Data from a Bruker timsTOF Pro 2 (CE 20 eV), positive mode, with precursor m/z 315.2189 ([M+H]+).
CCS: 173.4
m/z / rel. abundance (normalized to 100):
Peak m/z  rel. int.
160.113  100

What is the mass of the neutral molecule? 314.2107. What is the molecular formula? C18H26N4O. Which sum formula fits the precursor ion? C18H27N4O+. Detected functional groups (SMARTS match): tertiary amine, aniline nitrogen, benzene ring, pyrrolidine. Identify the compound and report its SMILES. CCc1nnc(C(C)N(C)Cc2ccccc2N2CCCC2)o1.
